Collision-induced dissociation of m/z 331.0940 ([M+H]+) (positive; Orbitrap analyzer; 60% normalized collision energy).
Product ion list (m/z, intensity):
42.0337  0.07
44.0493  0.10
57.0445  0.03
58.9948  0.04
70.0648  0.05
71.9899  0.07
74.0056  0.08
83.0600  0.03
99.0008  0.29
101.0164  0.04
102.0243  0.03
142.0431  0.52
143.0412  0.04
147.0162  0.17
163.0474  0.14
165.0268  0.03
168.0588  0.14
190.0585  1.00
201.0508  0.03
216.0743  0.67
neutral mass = 330.0875
precursor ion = C12H14F3N6S+
formula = C12H13F3N6S
rdbe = 8
groups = aniline nitrogen, piperazine, pyrimidine, trifluoromethyl
smiles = Cc1nnc(N2CCN(c3cc(C(F)(F)F)ncn3)CC2)s1
